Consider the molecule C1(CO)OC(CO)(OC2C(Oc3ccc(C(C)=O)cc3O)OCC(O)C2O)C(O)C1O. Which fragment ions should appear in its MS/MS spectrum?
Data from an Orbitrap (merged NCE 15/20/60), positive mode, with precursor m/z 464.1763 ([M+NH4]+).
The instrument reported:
43.018:8[C2H3O+] 153.055:100[C8H9O3+] 315.108:19[C14H19O8+]
